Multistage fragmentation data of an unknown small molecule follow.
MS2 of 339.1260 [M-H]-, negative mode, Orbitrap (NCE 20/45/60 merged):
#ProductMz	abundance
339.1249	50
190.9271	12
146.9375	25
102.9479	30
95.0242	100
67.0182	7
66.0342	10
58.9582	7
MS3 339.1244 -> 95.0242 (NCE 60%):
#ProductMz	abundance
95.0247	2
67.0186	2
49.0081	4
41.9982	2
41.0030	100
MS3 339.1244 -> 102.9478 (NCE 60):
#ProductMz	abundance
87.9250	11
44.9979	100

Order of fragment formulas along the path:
C18H16FN4O2- -(C14H13FN2O)-> C4H3N2O-
formula	C18H17FN4O2
smiles	O=C(NCC(Cc1cccc(F)c1)n1cccc1)c1ccc(=O)[nH]n1
